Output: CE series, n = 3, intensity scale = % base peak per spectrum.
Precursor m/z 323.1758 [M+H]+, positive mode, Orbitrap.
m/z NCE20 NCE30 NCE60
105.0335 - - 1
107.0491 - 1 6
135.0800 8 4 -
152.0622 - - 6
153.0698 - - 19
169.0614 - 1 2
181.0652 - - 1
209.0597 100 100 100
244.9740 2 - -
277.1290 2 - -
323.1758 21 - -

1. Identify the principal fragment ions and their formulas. 209.0597 C14H9O2+, 153.0698 C12H9+
2. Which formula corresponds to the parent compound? C20H22N2O2
3. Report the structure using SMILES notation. CCN1CCN(C(=O)c2ccccc2C(=O)c2ccccc2)CC1
4. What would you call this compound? {2-[(4-ethyl-1-piperazinyl)carbonyl]phenyl}(phenyl)methanone
